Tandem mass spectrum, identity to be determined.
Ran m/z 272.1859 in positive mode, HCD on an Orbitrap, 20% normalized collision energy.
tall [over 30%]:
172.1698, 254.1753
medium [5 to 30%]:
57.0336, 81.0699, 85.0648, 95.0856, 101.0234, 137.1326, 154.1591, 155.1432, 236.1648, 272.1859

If [M+H]+ is correct, the neutral compound is 272.1859 - 1.0073 = 271.1786 Da.
Against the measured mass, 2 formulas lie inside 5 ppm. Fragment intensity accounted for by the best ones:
C14H25NO4 +1.0 ppm, 98%
C15H21N5 -4.0 ppm, 20%
The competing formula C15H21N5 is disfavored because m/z 172.1698, explained by C14H25NO4 as C10H22NO+, is not a subformula ion of it.
Best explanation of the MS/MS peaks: C14H25NO4 (+1.0 ppm, RDBE 3).
Fragments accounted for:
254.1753 C14H24NO3+, loss of water (H2O)
172.1698 C10H22NO+, loss of C4H4O3
137.1326 C10H17+, loss of C4H9NO4
95.0856 C7H11+, loss of C7H15NO4
81.0699 C6H9+, loss of C8H17NO4
Rough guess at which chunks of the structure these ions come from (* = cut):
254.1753 *C(=O)CCC(=O)NC(C)C(=O)CCCCCCC
172.1698 *NC(C)C(=O)CCCCCCC
81.0699 *CCCCCC*
Q: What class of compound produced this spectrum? Fatty Acyls / Fatty amides
Identified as CCCCCCCC(=O)C(C)NC(=O)CCC(=O)O (molecular formula C14H25NO4).
